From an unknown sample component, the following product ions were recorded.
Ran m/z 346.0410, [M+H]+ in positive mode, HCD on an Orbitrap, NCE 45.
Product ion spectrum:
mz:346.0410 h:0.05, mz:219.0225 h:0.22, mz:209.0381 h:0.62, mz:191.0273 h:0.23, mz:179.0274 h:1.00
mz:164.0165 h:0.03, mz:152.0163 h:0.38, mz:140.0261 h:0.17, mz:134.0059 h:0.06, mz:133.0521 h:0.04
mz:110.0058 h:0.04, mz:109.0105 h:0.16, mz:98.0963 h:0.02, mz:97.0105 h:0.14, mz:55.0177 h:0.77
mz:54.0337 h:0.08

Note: [M+H]+ assumed; M = 346.0410 - 1.0073 = 345.0337 Da.
A 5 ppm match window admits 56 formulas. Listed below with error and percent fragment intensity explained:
C15H12N3O3PS +0.1 ppm, 100%
C16H12ClN3O2S -0.4 ppm, 100%
C8H14Cl2FN7OS -1.3 ppm, 99%
C11H9F2N5O4S -1.8 ppm, 99%
C12H13FN3O4PS -3.2 ppm, 100%
The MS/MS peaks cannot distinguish C16H12ClN3O2S from C15H12N3O3PS. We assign C16H12ClN3O2S (-0.4 ppm error, RDBE 12).
Which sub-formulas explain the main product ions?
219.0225 C10H7N2O2S+, loss of C6H6ClN
191.0273 C9H7N2OS+, loss of C7H6ClNO
179.0274 C8H7N2OS+, loss of C8H6ClNO
140.0261 C7H7ClN+, loss of C9H6N2O2S
Substructures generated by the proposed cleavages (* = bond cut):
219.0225 *C(=O)Cn1cnc(-c2cccs2)cc1=O
191.0273 *Cn1cnc(-c2cccs2)cc1=O
179.0274 *n1cnc(-c2cccs2)cc1=O
Spectrum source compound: C(=O)(Cn1cnc(-c2cccs2)cc1=O)Nc1ccccc1Cl, C16H12ClN3O2S.
